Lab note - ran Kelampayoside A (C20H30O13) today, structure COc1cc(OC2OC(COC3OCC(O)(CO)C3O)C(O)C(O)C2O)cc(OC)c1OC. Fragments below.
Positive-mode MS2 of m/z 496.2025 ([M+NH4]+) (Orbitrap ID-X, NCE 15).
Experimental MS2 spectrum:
strong (>30%): 185.0811 281.1026
medium (5-30%): 115.0391 133.0496 209.0812 227.0918 299.1131 311.1129 317.1235 347.1339
weak (<5%): 184.0736 197.0811 251.0915 283.1756
